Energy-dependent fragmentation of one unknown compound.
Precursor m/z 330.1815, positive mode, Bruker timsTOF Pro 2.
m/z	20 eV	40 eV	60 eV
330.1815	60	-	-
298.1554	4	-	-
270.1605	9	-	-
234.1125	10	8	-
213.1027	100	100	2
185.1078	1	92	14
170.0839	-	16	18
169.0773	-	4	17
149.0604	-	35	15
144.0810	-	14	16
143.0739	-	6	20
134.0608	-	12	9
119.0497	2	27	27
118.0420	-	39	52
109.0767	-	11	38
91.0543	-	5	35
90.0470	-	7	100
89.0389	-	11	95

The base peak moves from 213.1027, C13H13N2O+, at the lowest energy to 90.0470, C7H6+, at the highest.
1. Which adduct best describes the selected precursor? [M+H]+
2. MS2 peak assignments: 234.1125 C13H16NO3+; 213.1027 C13H13N2O+; 185.1078 C12H13N2+; 170.0839 C11H10N2+; 169.0773 C11H9N2+; 144.0810 C10H10N+; 143.0739 C10H9N+; 134.0608 C8H8NO+
3. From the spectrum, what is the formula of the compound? C18H23N3O3
4. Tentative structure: COC(=O)C(C)(C)NC(=O)c1cccc(Cn2nc(C)cc2C)c1
